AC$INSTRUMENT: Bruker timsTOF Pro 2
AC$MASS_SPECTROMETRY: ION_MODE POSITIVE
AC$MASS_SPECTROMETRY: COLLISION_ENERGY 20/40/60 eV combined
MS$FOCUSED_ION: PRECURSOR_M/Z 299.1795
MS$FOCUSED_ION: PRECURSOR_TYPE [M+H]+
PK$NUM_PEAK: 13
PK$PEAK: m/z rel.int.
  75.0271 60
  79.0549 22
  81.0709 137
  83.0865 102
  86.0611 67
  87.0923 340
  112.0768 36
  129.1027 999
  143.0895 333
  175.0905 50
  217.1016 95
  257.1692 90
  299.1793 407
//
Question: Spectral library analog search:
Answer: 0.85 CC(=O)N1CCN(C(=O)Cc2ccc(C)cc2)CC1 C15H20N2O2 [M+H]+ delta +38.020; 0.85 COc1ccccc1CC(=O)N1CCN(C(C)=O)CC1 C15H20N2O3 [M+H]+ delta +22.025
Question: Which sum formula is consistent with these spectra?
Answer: C15H26N2O2S
Question: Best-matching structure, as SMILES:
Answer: CC(=O)N1CCN(C(=O)C(C)SCC2CCCC2)CC1
